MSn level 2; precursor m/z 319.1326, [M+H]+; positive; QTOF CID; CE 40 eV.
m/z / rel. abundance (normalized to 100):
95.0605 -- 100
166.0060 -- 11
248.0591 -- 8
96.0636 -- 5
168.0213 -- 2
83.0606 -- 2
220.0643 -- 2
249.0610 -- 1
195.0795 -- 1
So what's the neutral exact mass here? 318.1247. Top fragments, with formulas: 248.0591 C12H11ClN3O+; 166.0060 C8H5ClNO+; 95.0605 C5H7N2+. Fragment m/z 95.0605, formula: C5H7N2+. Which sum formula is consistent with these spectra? C16H19ClN4O. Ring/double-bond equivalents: 9. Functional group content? amide, aniline nitrogen, benzene ring, pyrrolidine, imidazole, aryl chloride. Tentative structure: Cn1ccnc1CNc1ccc(Cl)cc1C(=O)N1CCCC1.
